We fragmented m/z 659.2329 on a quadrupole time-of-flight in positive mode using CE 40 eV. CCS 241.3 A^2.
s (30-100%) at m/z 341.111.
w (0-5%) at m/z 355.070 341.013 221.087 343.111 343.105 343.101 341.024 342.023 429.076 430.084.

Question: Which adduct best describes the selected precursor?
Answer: [2M+Na]+
Question: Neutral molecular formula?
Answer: C14H20F2N2O2S
Question: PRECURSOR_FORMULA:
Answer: C28H40F4N4NaO4S2+
